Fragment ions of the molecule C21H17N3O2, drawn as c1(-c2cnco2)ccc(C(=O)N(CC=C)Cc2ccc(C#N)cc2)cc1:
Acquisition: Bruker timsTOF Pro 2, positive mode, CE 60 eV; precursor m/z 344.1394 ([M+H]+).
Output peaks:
Major (>30%): [89.039, 116.050]
Moderate (5-30%): [91.054, 117.033, 144.046, 145.053, 172.040]
Minor (<5%): [90.034]
